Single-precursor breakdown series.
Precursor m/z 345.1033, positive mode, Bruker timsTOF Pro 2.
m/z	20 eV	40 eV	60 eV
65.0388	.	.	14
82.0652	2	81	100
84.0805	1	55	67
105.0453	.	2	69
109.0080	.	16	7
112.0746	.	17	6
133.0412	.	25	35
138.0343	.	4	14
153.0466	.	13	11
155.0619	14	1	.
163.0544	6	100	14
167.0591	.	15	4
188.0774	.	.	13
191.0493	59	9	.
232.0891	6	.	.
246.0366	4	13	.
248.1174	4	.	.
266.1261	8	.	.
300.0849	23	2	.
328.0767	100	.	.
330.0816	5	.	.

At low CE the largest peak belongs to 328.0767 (C13H15FN3O4S+); by high CE, 82.0652 (C5H8N+) is largest.
ADDUCT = [M+H]+
FRAGMENTS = 328.0767 C13H15FN3O4S+; 155.0619 C7H8FN2O+; 153.0466 C7H6FN2O+; 112.0746 C6H10NO+; 84.0805 C5H10N+; 82.0652 C5H8N+; 65.0388 C5H5+
FORMULA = C13H17FN4O4S
SMILES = N1(S(N)(=O)=O)CCC(C(=O)Nc2ccc(F)c(C(N)=O)c2)CC1
